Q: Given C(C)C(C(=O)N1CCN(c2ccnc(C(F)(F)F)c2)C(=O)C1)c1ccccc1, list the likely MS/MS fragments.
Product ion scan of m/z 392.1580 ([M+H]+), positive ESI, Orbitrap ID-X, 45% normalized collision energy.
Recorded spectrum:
218.0900 <100> C9H11F3N3+,
91.0541 <39> C7H7+,
119.0854 <33> C9H11+,
189.0633 <14> C8H8F3N2+,
201.1385 <11> C13H17N2+,
364.1627 <10> C19H21F3N3O+,
56.0494 <8> C3H6N+,
172.0996 <3> C11H12N2+,
175.0480 <2> C7H6F3N2+,
163.0475 <2> C6H6F3N2+,
83.0602 <2> C4H7N2+
